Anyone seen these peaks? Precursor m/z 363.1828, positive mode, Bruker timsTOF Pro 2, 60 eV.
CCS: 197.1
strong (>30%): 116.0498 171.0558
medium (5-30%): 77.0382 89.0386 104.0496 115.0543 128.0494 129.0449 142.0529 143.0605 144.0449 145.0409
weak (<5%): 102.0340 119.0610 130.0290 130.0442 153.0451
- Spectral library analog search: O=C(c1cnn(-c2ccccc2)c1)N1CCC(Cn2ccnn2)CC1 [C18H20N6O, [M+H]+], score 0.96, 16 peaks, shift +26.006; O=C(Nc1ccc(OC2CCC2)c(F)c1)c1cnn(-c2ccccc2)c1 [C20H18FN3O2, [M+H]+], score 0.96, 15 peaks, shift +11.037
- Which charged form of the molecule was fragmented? [M+H]+
- Which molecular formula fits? C21H22N4O2
- Elemental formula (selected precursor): C21H23N4O2+
- Do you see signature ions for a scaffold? 77.0382 = phenyl
- Inferred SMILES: c1cccc(-n2cc(C(=O)N3CCN(c4ccccc4OC)CC3)cn2)c1
